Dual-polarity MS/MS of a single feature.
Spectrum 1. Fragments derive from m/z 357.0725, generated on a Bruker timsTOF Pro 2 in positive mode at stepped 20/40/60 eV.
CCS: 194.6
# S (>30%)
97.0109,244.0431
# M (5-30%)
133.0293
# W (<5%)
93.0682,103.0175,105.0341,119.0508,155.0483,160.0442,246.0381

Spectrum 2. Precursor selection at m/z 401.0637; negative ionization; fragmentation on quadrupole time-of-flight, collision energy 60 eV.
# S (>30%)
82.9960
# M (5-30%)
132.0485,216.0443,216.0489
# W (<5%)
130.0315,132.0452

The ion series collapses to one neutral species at 356.0652 from 357.0725 as [M+H]+; 356.0655 from 401.0637 as [M+HCOO]-.
{"formula": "C18H16N2O2S2", "fragments": "from the [M+HCOO]- precursor, 216.0489 C12H10NOS-; 82.9960 C4H3S-", "smiles": "c1cc(C(=O)NCc2cccs2)cc(C(=O)NCc2cccs2)c1"}
